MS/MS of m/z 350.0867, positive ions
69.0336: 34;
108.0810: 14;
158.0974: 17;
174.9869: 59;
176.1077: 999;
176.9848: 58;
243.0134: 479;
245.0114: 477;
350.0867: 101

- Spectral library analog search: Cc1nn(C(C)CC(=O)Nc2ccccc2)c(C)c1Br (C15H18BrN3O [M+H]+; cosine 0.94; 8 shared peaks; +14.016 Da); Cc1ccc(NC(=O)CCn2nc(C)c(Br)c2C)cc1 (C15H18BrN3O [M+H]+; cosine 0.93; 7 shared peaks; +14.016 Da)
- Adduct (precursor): [M+H]+
- What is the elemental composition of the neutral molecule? C16H20BrN3O
- What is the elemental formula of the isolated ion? C16H21BrN3O+
- Lost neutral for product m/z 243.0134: C7H9N
- Annotation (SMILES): Cc1ccc(NC(=O)CC(C)n2nc(C)c(Br)c2C)cc1
- What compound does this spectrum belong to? 3-(4-bromo-3,5-dimethyl-1H-pyrazol-1-yl)-N-(4-methylphenyl)butanamide
- Instrument: Bruker timsTOF Pro 2
- Collision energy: 20 eV
- Collision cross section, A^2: 178.7
